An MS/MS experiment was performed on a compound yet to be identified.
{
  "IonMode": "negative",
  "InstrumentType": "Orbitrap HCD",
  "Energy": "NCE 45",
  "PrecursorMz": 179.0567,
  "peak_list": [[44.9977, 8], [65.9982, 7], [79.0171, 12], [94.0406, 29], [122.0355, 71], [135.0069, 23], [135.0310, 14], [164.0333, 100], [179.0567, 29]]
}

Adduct [M-H]- -> M = 179.0567 + 1.0073 = 180.0640 Da
3 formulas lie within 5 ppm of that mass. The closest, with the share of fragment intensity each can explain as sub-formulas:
C7H16OS2 -1.6 ppm, 0%
C6H12O6 +3.3 ppm, 3%
C7H8N4O2 -4.2 ppm, 100%
No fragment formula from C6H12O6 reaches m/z 135.0069, yet C7H8N4O2 explains it as C5HN3O2-.
Since C7H8N4O2 explains more fragment intensity than any rival, it was chosen (-4.2 ppm, RDBE 6).
What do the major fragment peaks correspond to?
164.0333 C6H4N4O2-, loss of a methyl radical (CH3)
135.0310 C5H3N4O-, loss of C2H4O
135.0069 C5HN3O2-, loss of C2H6N
Structure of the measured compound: theophylline, C7H8N4O2, Cn1c(=O)c2[nH]cnc2n(C)c1=O.
Likely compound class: Imidazopyrimidines / Purines and purine derivatives
Natural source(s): Paullinia cupana, Ilex paraguariensis, Theobroma cacao and others
